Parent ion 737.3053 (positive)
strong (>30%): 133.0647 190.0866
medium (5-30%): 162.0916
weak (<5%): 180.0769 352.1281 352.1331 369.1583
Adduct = [2M+H]+
Formula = C19H20N4O4
Precursor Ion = C38H41N8O8+
Fragments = 190.0866 C11H12NO2+, 162.0916 C10H12NO+, 133.0647 C9H9O+
Smiles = Cc1cc(C)cc(C(=O)NCC(=O)Nc2cc(C(N)=O)cc(C(N)=O)c2)c1
Name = 5-{2-[(3,5-dimethylphenyl)formamido]acetamido}benzene-1,3-dicarboxamide
Instrument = Bruker timsTOF Pro 2
Collision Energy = 40 eV
Ccs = 266.8
